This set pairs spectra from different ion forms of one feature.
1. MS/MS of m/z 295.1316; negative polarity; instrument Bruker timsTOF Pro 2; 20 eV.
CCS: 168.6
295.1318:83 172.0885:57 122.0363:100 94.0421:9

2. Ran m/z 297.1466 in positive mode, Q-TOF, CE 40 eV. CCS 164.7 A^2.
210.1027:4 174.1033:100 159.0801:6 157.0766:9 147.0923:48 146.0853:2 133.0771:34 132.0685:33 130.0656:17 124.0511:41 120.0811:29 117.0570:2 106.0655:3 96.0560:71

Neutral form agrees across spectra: 296.1389 from 295.1316 as [M-H]-; 296.1393 from 297.1466 as [M+H]+.
{"formula": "C15H16N6O", "fragments": "from the [M+H]+ precursor, 210.1027 C13H12N3+; 174.1033 C10H12N3+; 157.0766 C10H9N2+; 124.0511 C5H6N3O+; 96.0560 C4H6N3+", "smiles": "[nH]1cnnc1CCC(=O)Nc1ccnn1-c1ccccc1C", "name": "N-[1-(2-methylphenyl)-1H-pyrazol-5-yl]-3-(4H-1,2,4-triazol-3-yl)propanamide"}
